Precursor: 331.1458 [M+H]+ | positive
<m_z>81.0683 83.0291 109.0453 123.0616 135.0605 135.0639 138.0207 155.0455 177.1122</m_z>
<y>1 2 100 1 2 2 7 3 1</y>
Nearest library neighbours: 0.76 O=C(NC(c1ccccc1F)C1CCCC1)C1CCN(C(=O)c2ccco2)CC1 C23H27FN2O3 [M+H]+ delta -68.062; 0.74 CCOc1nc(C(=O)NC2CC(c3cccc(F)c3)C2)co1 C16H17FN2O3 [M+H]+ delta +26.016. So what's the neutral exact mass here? 330.1380. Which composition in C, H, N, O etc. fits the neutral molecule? C18H19FN2O3. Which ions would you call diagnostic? 109.0453 = fluorobenzyl. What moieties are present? amide; benzene ring; furan; aryl fluoride. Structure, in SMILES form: NC(=O)c1ccc(C(=O)NC(c2ccc(F)cc2)C2CCCC2)o1. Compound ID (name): N2-[cyclopentyl(4-fluorophenyl)methyl]furan-2,5-dicarboxamide. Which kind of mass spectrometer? Bruker timsTOF Pro 2. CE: 40 eV. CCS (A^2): 180.4.
